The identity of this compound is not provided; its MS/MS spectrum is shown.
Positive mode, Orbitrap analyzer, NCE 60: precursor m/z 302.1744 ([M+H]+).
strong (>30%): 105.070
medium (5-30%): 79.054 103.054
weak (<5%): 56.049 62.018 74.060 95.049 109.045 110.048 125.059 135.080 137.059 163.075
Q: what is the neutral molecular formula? C18H23NO3. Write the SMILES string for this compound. COc1cccc(OCC(O)CNC(C)c2ccccc2)c1.
